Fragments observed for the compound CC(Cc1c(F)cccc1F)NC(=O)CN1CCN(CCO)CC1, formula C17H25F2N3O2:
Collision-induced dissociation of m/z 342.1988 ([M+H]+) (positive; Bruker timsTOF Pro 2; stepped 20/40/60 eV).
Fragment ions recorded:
m/e	I(rel)	Ion
70.0653	14	C4H8N+
97.0763	5	C5H9N2+
98.0841	23	C5H10N2+
100.0760	32	C5H10NO+
127.0357	3	C7H5F2+
128.0951	4	C6H12N2O+
143.1187	58	C7H15N2O+
342.1995	100	C17H26F2N3O2+
